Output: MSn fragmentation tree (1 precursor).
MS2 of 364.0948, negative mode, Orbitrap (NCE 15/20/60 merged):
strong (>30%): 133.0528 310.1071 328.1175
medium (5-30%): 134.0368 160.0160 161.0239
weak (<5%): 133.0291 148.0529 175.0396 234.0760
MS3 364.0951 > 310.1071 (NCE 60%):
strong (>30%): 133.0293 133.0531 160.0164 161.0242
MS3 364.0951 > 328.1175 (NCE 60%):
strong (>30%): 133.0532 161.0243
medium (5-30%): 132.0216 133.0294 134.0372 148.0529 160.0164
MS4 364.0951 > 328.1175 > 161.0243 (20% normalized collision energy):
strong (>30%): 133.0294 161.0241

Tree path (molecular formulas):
C18H19ClNO5- -(ClH3O)-> C18H16NO4-
C18H19ClNO5- -(ClH)-> C18H18NO5- -(C9H13NO2)-> C9H5O3-
Adduct: [M+Cl]-
Formula: C18H19NO5
Smiles: c1cc(O)ccc1C(O)CNC(=O)C=Cc1ccc(O)c(OC)c1
Name: N-Feruloyloctopamine
